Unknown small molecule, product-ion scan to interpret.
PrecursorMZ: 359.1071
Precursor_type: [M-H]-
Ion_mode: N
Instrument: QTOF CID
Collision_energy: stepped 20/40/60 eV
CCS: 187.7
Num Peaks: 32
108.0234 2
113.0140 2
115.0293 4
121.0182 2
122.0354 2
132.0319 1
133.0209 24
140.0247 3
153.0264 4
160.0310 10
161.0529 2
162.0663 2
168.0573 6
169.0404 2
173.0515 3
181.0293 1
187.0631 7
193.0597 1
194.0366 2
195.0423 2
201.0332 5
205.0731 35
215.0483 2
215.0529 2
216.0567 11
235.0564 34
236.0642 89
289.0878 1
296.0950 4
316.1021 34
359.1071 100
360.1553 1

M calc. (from [M-H]-): 359.1071 + 1.0073 = 360.1144 Da
Formula: C16H14F2N6O2, -0.7 ppm, RDBE 12 (one of 105 candidates at 10 ppm).
With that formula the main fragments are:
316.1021 C15H12F2N5O-, loss of isocyanic acid (CHNO)
296.0950 C15H11FN5O-, loss of CH2FNO
236.0642 C11H8F2N3O-, loss of C5H5N3O
187.0631 C9H7N4O-, loss of C7H6F2N2O
160.0310 C8H3FN3-, loss of C8H10FN3O2
140.0247 C8H2N3-, loss of C8H11F2N3O2
Note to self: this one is Cn1cc(N2CC(c3nc(-c4ccc(C(F)F)nc4)no3)CC2=O)cn1, C16H14F2N6O2.
